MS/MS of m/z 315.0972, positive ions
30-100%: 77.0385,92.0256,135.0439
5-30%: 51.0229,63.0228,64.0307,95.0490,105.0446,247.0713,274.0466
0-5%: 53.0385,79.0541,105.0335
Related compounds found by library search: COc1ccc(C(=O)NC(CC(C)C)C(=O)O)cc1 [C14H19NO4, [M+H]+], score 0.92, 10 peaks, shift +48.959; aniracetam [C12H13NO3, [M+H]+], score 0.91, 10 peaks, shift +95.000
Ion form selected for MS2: [M+H]+
Possible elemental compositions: C16H14N2O5 (-1.1 ppm), C9H17ClF2N6S (+2.3 ppm), C16H17ClF2O2 (+4.5 ppm), C7H13F3N8OS (+4.5 ppm); 30 CHNOPSFCl formulas within 5 ppm
Predicted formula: C16H14N2O5
Which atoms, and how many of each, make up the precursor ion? C16H15N2O5+
Peak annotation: 247.0713 C12H11N2O4+; 135.0439 C8H7O2+; 95.0490 C6H7O+; 92.0256 C6H4O+; 77.0385 C6H5+; 64.0307 C5H4+; 63.0228 C5H3+; 51.0229 C4H3+
Contained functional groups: amide; imide; methoxy; benzene ring
Structure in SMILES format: COc1ccccc1C(=O)NN1C(=O)C2C3C=CC(O3)C2C1=O
Which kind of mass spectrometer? Orbitrap ID-X, MSn scans merged into one pseudo-MS2
Energy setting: merged NCE 15/20/40/60
